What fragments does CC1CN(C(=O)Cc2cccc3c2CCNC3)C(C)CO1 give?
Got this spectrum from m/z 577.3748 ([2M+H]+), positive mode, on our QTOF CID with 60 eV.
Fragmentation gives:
strong (>30%): 114.092 116.108 129.070 146.098 174.092 272.166 289.191
medium (5-30%): 131.086
CCS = 243.3
